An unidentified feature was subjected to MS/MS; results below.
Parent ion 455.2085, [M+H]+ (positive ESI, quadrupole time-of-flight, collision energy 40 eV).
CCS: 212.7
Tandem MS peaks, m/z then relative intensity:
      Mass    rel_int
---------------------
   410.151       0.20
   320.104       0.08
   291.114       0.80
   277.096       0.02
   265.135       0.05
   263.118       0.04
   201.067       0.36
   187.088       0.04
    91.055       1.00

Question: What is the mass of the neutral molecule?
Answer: 454.2005
Question: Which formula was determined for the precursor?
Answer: C27H27N4O3+
Question: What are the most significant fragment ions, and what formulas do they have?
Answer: 410.151 C25H20N3O3+; 320.104 C18H14N3O3+; 291.114 C18H15N2O2+; 265.135 C17H17N2O+; 263.118 C17H15N2O+; 201.067 C11H9N2O2+; 187.088 C11H11N2O+; 91.055 C7H7+
Question: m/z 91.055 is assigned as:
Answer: C7H7+
Question: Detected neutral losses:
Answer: C2H7N (dimethylamine or ethylamine) to 410.151
Question: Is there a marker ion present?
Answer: 91.055 = benzyl/tropylium
Question: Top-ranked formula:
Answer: C27H26N4O3
Question: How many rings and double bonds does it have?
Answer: 17
Question: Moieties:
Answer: amide, methoxy, benzene ring, pyrazole
Question: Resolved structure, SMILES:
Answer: c1(OC)cccc(-c2nn(Cc3ccccc3)cc2C(=O)Nc2cccc(C(=O)NCC)c2)c1
Question: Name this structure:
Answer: 1-benzyl-N-[3-(ethylcarbamoyl)phenyl]-3-(3-methoxyphenyl)-1H-pyrazole-4-carboxamide
